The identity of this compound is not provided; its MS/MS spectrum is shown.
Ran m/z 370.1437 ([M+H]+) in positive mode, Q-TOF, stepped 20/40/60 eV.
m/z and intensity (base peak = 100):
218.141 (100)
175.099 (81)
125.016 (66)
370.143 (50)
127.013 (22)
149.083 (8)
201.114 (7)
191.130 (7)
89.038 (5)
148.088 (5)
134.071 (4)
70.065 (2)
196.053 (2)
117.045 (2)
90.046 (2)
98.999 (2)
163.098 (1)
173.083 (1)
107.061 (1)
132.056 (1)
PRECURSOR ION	C19H21ClN5O+
FRAGMENTS	218.141 C11H16N5+, 175.099 C9H11N4+, 125.016 C7H6Cl+
DIAGNOSTIC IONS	125.016 = chlorobenzyl
FORMULA	C19H20ClN5O
RDBE	12
SMILES	Cc1nnc(N2CCN(C(=O)Cc3ccccc3Cl)CC2)c(C#N)c1C
